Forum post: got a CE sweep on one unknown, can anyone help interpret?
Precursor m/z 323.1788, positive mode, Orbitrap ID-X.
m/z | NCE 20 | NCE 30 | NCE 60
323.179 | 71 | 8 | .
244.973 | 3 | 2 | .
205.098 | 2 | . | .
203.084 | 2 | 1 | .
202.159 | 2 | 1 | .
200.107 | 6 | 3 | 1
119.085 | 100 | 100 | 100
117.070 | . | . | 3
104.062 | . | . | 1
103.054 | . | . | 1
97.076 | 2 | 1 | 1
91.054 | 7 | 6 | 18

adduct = [M+H]+
fragments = 119.085 C9H11+, 91.054 C7H7+
formula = C17H26N2O2S
smiles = Cc1ccc(C)c(CN2CCCC(NS(=O)(=O)C3CC3)C2)c1
